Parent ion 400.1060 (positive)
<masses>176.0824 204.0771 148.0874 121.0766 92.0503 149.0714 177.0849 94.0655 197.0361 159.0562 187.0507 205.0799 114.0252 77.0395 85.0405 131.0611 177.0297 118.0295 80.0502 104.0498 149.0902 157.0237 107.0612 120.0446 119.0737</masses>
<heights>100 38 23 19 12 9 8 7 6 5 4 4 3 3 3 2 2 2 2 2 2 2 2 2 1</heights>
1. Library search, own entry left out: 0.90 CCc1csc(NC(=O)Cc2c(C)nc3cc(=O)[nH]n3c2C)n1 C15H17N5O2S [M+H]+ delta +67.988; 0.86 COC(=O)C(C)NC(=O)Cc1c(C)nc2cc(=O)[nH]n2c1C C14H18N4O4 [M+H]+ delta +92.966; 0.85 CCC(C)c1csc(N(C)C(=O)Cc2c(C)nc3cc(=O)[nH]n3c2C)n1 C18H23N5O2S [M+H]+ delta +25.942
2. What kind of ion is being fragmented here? [M+H]+
3. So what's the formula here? C16H16F3N5O2S
4. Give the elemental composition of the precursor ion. C16H17F3N5O2S+
5. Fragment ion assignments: 204.0771 C10H10N3O2+; 176.0824 C9H10N3O+; 148.0874 C8H10N3+
6. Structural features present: amide; pyrazole; thiazole; pyrimidine; trifluoromethyl
7. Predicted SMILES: s1cc(C)nc1N(CC(F)(F)F)C(=O)Cc1c(C)nc2cc(=O)[nH]n2c1C
8. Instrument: Bruker timsTOF Pro 2
9. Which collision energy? 60 eV
10. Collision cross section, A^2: 189.1
